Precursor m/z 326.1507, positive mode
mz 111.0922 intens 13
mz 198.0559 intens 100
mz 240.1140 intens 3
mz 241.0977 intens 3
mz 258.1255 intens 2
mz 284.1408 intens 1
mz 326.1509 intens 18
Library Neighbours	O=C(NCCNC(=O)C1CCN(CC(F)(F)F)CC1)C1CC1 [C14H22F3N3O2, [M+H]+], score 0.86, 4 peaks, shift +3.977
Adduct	[M+H]+
Candidate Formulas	C18H19N3O3 (+2.4 ppm), C12H21F2N3O5 (-4.6 ppm), C18H19F4N (-6.0 ppm), C13H17F2N7O (-8.7 ppm), C16H18F3N3O (+9.9 ppm); 39 CHNOPSFCl formulas within 10 ppm
Formula	C18H19N3O3
Precursor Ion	C18H20N3O3+
Fragments	198.0559 C12H8NO2+, 111.0922 C6H11N2+
Smiles	CC1CC(=O)NCCN1C(=O)c1ccc(Oc2cccnc2)cc1
Instrument	Bruker timsTOF Pro 2
Collision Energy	20 eV
Ccs	170.5
